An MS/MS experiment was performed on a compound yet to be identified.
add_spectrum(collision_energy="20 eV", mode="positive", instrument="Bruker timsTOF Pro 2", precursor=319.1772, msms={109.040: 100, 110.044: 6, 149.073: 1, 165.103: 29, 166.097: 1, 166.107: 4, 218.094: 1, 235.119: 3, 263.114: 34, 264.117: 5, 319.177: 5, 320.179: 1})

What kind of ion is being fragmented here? [M+H]+. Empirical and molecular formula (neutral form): C16H22N4O3. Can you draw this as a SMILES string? C(C)(C)(C)n1nc(C(=O)N(C2CC2)C2CC(=O)NC2=O)cc1C.
